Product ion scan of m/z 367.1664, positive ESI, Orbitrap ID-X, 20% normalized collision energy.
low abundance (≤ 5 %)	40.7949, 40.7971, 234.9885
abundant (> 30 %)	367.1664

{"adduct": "[M+H]+", "candidate_formulas": "C22H18N6 (-0.5 ppm), C15H27ClF4O3 (+1.7 ppm), C11H20F2N8O4 (+4.3 ppm); 41 CHNOPSFCl formulas within 5 ppm", "formula": "C22H18N6"}
